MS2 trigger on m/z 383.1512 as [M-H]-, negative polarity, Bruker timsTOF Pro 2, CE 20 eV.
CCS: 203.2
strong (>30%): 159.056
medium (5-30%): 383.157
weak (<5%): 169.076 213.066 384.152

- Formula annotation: C23H20N4O2
- Elemental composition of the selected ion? C23H19N4O2-
- Formula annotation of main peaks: 169.076 C11H9N2-; 159.056 C9H7N2O-
- SMILES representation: Cc1cccc2c(=O)n(CCC(=O)Nc3ccc(-c4ccccc4)cn3)cnc12
